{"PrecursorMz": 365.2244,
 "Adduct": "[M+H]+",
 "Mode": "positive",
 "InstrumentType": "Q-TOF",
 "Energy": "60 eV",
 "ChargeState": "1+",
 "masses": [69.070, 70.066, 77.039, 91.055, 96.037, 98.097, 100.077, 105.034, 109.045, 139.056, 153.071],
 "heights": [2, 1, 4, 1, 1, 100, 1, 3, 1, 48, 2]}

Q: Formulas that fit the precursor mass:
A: C20H29FN2O3 (+2.5 ppm), C13H32N8S2 (-5.5 ppm), C19H37ClO2S (-8.7 ppm); 35 CHNOPSFCl formulas within 10 ppm
Q: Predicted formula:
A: C20H29FN2O3
Q: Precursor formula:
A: C20H30FN2O3+
Q: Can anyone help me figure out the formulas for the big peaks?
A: 139.056 C8H8FO+, 98.097 C6H12N+, 77.039 C6H5+
Q: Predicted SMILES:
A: COc1ccc(CCC(=O)N2CCC(CN3CCOCC3)CC2)cc1F
